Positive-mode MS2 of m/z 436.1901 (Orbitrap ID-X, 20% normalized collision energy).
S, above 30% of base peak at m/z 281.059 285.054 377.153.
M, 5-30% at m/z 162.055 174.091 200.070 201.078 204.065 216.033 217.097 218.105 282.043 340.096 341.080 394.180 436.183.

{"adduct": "[M+H]+", "formula": "C21H29N3O5S", "smiles": "CCc1noc(NC(C)=O)c1-c1ccc(OC)c(S(=O)(=O)NC2CCCCCC2)c1", "name": "N-{4-[3-(CYCLOHEPTYLSULFAMOYL)-4-METHOXYPHENYL]-3-ETHYL-1,2-OXAZOL-5-YL}ACETAMIDE"}
